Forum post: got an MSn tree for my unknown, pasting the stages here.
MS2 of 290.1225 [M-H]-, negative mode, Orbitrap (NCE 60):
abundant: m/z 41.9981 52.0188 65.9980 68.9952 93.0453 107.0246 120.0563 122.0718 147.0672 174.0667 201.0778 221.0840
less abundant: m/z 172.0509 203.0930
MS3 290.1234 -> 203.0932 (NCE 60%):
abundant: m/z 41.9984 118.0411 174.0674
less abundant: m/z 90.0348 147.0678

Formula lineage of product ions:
C11H15F3N5O- -(CH4F3N)-> C10H11N4O-
Q: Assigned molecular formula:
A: C11H16F3N5O
Q: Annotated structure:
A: C(CCN)(NC(=O)c1n[nH]c2c1CNCC2)C(F)(F)F
